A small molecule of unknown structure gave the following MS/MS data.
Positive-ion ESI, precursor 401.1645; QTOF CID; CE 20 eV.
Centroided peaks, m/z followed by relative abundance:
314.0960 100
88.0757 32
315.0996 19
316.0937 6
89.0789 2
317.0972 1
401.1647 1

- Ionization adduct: [M+H]+
- Monoisotopic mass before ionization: 400.1569
- Which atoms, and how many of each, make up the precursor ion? C20H25N4O3S+
- Can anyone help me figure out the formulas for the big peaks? 314.0960 C16H16N3O2S+, 88.0757 C4H10NO+
- State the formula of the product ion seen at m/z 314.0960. C16H16N3O2S+
- Determine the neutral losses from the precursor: C4H9NO (morpholine) to 314.0960
- Formula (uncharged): C20H24N4O3S
- Compute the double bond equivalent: 11
- Annotated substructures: amide; morpholine; thiophene
- Annotation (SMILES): CC1(C)CCc2c(sc(NC(=O)c3cnccn3)c2C(=O)N2CCOCC2)C1
- Title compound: N-[6,6-dimethyl-3-(morpholine-4-carbonyl)-4,5,6,7-tetrahydro-1-benzothiophen-2-yl]pyrazine-2-carboxamide
